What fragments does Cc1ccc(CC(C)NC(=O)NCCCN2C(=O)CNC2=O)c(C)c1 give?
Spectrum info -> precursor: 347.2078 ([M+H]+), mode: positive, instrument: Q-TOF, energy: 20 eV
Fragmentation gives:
pico m/z 158.093, int. 100
pico m/z 141.066, int. 46
pico m/z 147.118, int. 21
pico m/z 164.144, int. 9
pico m/z 347.209, int. 9
pico m/z 184.073, int. 7
pico m/z 119.086, int. 3
CCS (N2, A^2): 181.1
